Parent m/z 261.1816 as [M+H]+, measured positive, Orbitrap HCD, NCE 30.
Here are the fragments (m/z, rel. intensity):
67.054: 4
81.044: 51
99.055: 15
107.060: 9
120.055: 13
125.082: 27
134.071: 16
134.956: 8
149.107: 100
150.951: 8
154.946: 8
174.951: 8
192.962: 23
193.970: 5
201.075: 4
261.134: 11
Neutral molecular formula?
C13H20N6
Can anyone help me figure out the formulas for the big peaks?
149.107 C9H13N2+; 125.082 C5H9N4+; 81.044 C4H5N2+
IHD?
7
